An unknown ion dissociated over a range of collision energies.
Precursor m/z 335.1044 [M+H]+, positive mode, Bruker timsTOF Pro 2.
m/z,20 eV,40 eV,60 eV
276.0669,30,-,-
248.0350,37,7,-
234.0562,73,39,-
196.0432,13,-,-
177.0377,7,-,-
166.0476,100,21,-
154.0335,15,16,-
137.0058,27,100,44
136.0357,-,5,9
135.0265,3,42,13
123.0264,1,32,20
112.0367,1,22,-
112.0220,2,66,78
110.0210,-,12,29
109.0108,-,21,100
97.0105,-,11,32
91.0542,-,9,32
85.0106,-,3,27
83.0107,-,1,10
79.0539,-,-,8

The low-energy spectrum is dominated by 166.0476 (C6H7F3NO+), the high-energy spectrum by 109.0108 (C6H5S+).
fragments	276.0669 C12H13F3NOS+; 248.0350 C10H9F3NOS+; 234.0562 C10H11F3NS+; 196.0432 C9H10NO2S+; 166.0476 C6H7F3NO+; 137.0058 C7H5OS+; 123.0264 C7H7S+; 112.0367 C3H5F3N+
formula	C14H17F3N2O2S
smiles	CC(=O)NC(CC(=O)N(CC(F)(F)F)C1CC1)c1cccs1
name	N-cyclopropyl-3-acetamido-3-(thiophen-2-yl)-N-(2,2,2-trifluoroethyl)propanamide
